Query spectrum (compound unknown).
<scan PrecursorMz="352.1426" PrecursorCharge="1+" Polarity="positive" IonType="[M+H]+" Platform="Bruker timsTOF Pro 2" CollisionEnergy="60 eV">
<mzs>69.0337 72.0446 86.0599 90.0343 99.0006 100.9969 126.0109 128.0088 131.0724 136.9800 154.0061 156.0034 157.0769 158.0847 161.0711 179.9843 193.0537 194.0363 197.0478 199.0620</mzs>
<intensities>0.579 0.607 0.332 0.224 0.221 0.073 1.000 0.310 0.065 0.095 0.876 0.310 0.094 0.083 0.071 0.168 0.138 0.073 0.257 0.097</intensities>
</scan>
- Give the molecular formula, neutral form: C17H22ClN3O3
- Translate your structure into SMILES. CN(C)C(=O)c1cc(NC(=O)CCCNC(=O)C2CC2)ccc1Cl
